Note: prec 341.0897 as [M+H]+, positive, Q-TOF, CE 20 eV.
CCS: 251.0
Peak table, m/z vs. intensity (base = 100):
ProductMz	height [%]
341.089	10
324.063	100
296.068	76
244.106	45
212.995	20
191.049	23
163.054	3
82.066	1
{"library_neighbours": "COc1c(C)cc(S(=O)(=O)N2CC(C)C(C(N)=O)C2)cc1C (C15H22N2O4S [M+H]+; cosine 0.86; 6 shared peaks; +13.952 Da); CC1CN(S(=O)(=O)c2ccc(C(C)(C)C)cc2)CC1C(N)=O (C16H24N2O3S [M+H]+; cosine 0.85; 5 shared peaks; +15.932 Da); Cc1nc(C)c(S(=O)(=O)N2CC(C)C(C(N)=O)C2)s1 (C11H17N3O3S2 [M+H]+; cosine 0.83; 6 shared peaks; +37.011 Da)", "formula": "C11H15F3N4O3S", "neutral_losses": "H3N (ammonia) to 324.063; CH3NO (formamide (or NH3 + CO)) to 296.068", "groups": "amide, sulfonamide, pyrrolidine, pyrazole, trifluoromethyl", "smiles": "CC1CN(S(=O)(=O)c2cnn(CC(F)(F)F)c2)CC1C(N)=O"}
